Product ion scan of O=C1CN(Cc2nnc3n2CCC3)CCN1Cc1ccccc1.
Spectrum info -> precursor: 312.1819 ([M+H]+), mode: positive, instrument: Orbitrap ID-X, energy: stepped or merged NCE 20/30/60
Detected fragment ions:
72.0804 | 214
91.0539 | 372
105.0695 | 94
132.0804 | 398
175.1229 | 577
203.1177 | 1000
284.1869 | 77
312.1817 | 725
